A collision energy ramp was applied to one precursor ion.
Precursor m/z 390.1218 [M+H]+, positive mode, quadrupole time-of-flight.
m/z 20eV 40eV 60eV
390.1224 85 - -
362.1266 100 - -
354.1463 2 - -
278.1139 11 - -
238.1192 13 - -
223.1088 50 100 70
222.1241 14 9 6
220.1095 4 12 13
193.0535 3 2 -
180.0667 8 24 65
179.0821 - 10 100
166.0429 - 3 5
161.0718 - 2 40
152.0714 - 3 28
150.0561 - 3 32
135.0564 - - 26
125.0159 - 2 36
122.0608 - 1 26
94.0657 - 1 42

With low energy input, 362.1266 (C18H21ClN3O3+) is the prominent product ion; with high energy input, 179.0821 (C9H11N2O2+) is.
Fragments: 362.1266 C18H21ClN3O3+; 278.1139 C13H16N3O4+; 238.1192 C11H16N3O3+; 222.1241 C11H16N3O2+; 180.0667 C9H10NO3+; 179.0821 C9H11N2O2+; 161.0718 C9H9N2O+; 152.0714 C8H10NO2+
Formula: C19H20ClN3O4
Smiles: c1cccc(C2C(=O)NCCN2C(=O)c2coc(C3CCOCC3)n2)c1Cl
